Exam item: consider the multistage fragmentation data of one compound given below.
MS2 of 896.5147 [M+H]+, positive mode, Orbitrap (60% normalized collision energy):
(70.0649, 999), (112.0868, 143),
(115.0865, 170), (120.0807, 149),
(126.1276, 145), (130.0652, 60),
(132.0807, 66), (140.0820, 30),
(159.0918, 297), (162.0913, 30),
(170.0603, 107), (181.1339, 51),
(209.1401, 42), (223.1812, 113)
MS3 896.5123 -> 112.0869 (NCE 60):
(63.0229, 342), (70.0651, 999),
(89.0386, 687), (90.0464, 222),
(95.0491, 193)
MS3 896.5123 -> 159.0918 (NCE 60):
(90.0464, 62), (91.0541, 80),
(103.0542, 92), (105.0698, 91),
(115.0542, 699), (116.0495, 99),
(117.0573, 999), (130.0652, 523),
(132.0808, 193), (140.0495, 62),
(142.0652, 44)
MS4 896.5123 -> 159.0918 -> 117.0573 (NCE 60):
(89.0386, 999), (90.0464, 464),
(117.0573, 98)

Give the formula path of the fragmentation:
C47H66N11O7+ -(C37H55N9O7)-> C10H11N2+ -(C2H4N)-> C8H7N+
Formula	C47H65N11O7
Smiles	C(CN=C(N)N)CC1NC(=O)C(Cc2c[nH]c3ccccc23)NC(=O)C(CC2CCCCC2)NC(=O)C2CCCN2C(=O)C(NC(=O)C(Cc2ccccc2)NC(C)=O)CCCNC1=O
Name	PMX-53
